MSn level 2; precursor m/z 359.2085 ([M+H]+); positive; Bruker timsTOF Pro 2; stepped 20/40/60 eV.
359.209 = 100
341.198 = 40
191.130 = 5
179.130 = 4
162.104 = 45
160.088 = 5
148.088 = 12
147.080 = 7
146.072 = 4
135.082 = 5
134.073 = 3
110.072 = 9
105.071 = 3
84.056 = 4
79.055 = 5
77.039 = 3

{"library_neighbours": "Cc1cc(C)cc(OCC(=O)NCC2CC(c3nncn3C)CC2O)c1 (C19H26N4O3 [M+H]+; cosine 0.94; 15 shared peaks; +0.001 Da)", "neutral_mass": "358.2005", "candidate_formulas": "C14H29F3N4OS (-0.5 ppm), C19H26N4O3 (+2.0 ppm), C24H26N2O (-9.2 ppm); 44 CHNOPSFCl formulas within 10 ppm", "formula": "C19H26N4O3", "fragments": "341.198 C19H25N4O2+, 191.130 C10H15N4+, 162.104 C9H12N3+, 160.088 C9H10N3+, 148.088 C8H10N3+, 147.080 C10H11O+, 135.082 C9H11O+, 110.072 C5H8N3+", "smiles": "CCc1ccc(OCC(=O)NCC2CC(c3nncn3C)CC2O)cc1", "name": "2-(4-ethylphenoxy)-N-{[(1R,2R,4S)-2-hydroxy-4-(4-methyl-4H-1,2,4-triazol-3-yl)cyclopentyl]methyl}acetamide"}
